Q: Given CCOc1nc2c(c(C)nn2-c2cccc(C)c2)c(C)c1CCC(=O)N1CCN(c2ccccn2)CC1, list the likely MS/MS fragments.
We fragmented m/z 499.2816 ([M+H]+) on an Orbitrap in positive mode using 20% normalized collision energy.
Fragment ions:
<pre>
{164.1182, 27} (C9H14N3+),
{294.1606, 7} (C18H20N3O+),
{308.1394, 3} (C18H18N3O2+),
{336.1705, 4} (C20H22N3O2+),
{499.2809, 100} (C29H35N6O2+)
</pre>
